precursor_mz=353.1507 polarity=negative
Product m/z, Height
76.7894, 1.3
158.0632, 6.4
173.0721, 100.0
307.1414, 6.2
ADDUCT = [M+HCOO]-
NEUTRAL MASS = 308.1525
CANDIDATE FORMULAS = C19H20N2O2 (+0.1 ppm), C14H21ClN6 (+2.8 ppm), C14H23F3N2S (-2.9 ppm); 28 CHNOPSFCl formulas within 10 ppm
FORMULA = C19H20N2O2
FRAGMENTS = 173.0721 C10H9N2O-
GROUPS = methoxy, urea, benzene ring, alkyne
SMILES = COCc1ccccc1CNC(=O)NCC#Cc1ccccc1
INSTRUMENT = Bruker timsTOF Pro 2
COLLISION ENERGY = 20 eV
CCS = 194.4
